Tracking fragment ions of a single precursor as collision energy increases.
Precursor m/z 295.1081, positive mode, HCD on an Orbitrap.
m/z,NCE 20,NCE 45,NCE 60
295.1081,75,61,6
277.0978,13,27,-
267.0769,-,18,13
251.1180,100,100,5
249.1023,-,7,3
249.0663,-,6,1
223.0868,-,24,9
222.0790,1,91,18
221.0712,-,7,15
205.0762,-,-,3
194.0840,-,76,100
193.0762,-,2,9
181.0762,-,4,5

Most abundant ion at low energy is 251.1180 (C16H15N2O+); at high energy it is 194.0840 (C13H10N2+).
Adduct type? [M+H]+. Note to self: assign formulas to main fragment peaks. 277.0978 C17H13N2O2+, 267.0769 C15H11N2O3+, 251.1180 C16H15N2O+, 223.0868 C14H11N2O+, 222.0790 C14H10N2O+, 221.0712 C14H9N2O+, 194.0840 C13H10N2+. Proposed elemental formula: C17H14N2O3. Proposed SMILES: CCn1cc(C(=O)O)c(=O)c2ccc(-c3ccncc3)cc21. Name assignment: Rosoxacin.
